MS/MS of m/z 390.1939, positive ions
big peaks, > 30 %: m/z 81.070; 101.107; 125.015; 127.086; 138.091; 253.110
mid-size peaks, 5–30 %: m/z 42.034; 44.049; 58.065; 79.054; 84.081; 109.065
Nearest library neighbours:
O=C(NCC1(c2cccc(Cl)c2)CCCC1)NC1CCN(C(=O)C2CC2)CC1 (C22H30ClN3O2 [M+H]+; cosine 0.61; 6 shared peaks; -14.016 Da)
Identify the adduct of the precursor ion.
[M+H]+
What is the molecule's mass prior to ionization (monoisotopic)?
389.1870
Candidate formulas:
C20H28N3O3P (-0.5 ppm), C16H33F2NO3S2 (-0.9 ppm), C21H28ClN3O2 (-1.0 ppm), C11H31N7O4S2 (-3.3 ppm), C18H28FNO7 (+4.2 ppm); 37 CHNOPSFCl formulas within 5 ppm
Formula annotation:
C21H28ClN3O2
Which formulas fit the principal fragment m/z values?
253.110 C13H18ClN2O+, 138.091 C8H12NO+, 127.086 C6H11N2O+, 125.015 C7H6Cl+, 109.065 C7H9O+, 101.107 C5H13N2+, 81.070 C6H9+, 44.049 C2H6N+
SMILES:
c1cc(Cl)cc(CC(=O)N2CCN(C(=O)C3CC34CCNCC4)CC2C)c1
MS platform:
Orbitrap ID-X, MSn scans merged into one pseudo-MS2
Energy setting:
stepped or merged NCE 20/40/45/60
